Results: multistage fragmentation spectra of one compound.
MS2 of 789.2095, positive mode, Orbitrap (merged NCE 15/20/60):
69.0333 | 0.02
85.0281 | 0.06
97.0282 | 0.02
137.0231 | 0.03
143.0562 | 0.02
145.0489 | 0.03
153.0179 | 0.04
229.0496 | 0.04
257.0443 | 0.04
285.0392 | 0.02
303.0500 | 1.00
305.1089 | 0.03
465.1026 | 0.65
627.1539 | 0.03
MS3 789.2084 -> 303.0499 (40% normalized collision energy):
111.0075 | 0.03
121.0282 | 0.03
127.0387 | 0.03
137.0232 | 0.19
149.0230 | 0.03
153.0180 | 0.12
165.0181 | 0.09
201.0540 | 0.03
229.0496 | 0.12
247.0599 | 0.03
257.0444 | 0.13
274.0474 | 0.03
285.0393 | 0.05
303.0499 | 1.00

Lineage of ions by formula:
C33H41O22+ -(C18H30O15)-> C15H11O7+
1. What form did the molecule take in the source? [M+H]+
2. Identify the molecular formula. C33H40O22
3. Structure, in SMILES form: O=c1c(OC2OC(CO)C(O)C(O)C2O)c(-c2ccc(O)c(O)c2)oc2cc(OC3OC(COC4OC(CO)C(O)C(O)C4O)C(O)C(O)C3O)cc(O)c12
4. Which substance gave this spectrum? Quercetin 3-O-beta-D-glucose-7-O-beta-D-gentiobioside
5. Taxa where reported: Gleditsia triacanthos
